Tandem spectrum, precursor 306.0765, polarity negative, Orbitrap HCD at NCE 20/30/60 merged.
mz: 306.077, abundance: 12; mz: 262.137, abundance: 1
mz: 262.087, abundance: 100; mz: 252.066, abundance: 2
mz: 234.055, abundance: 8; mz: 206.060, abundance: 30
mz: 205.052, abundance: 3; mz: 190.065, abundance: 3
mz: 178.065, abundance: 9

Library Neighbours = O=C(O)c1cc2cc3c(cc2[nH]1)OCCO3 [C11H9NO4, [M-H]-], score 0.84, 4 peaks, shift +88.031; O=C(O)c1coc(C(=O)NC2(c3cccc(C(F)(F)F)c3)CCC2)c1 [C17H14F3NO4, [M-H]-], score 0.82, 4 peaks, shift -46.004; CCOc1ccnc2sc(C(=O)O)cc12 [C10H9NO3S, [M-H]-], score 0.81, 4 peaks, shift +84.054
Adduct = [M-H]-
Formula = C18H13NO4
Fragments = 262.087 C17H12NO2-, 234.055 C15H8NO2-, 206.060 C14H8NO-, 190.065 C14H8N-
Name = 2-(2,3-dihydro-1,4-benzodioxin-6-yl)quinoline-4-carboxylic acid
Smiles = O=C(O)c1cc(-c2ccc3c(c2)OCCO3)nc2ccccc12
